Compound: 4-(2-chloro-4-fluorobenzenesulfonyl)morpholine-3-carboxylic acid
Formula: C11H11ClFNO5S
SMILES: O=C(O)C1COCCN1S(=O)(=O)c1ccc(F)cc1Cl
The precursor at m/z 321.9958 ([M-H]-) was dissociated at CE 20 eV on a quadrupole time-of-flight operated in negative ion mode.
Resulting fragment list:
mz,intensity,formula
128.035,21,C5H6NO3-
128.991,23,C6H3ClF-
144.986,6,
192.953,100,C6H3ClFO2S-
208.948,7,
233.981,6,C8H6ClFNO2S-
278.008,3,C10H10ClFNO3S-
321.994,16,C11H10ClFNO5S-
